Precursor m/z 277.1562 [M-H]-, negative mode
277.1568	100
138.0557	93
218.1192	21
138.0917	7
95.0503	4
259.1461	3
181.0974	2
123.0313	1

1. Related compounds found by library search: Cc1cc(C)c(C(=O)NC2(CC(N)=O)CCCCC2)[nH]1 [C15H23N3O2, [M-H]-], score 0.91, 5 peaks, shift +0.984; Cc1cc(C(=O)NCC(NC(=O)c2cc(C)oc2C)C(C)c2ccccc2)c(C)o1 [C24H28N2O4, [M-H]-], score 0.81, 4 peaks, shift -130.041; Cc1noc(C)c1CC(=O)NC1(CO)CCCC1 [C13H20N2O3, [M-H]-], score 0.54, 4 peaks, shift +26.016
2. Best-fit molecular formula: C15H22N2O3
3. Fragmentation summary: 259.1461 C15H19N2O2-, 218.1192 C13H16NO2-, 138.0917 C8H12NO-, 138.0557 C7H8NO2-, 95.0503 C6H7O-
4. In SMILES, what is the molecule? CCc1occc1C(=O)NC1(CC(N)=O)CCCCC1
5. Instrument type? Bruker timsTOF Pro 2
6. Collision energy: 20/40/60 eV combined
7. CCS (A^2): 166.8
